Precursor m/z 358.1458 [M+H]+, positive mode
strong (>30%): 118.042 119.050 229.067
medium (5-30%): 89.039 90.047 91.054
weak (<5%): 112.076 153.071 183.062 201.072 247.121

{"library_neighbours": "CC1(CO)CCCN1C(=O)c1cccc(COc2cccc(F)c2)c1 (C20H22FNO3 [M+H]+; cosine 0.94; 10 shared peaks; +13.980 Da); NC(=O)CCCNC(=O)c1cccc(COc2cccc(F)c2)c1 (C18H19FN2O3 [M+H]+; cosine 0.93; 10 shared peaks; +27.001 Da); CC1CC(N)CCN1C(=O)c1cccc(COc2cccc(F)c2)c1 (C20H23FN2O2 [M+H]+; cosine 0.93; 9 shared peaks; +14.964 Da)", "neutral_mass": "357.1376", "formula": "C20H20FNO4", "precursor_ion": "C20H21FNO4+", "fragments": "229.067 C14H10FO2+, 91.054 C7H7+, 90.047 C7H6+", "smiles": "O=C(O)C1CCN(C(=O)c2cccc(COc3cccc(F)c3)c2)CC1", "instrument": "Bruker timsTOF Pro 2", "collision_energy": "40 eV", "ccs": "183.1"}
